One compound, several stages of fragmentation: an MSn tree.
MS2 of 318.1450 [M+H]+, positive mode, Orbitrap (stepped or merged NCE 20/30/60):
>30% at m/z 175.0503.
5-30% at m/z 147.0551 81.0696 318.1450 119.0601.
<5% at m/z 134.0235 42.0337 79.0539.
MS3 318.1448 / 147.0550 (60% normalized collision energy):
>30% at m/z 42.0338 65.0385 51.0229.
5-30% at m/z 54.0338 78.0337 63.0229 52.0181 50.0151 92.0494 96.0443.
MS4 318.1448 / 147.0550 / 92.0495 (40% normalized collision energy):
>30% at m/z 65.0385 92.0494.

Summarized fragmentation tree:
C16H20N3O4+, minus C8H13NO3 gives C8H7N2O+, minus C2HNO gives C6H6N+
Suggest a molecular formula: C16H19N3O4. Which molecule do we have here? 4-[3-(furan-2-yl)-1-methyl-1H-pyrazole-4-amido]cyclohexane-1-carboxylic acid. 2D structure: Cn1cc(C(=O)NC2CCC(C(=O)O)CC2)c(-c2ccco2)n1.
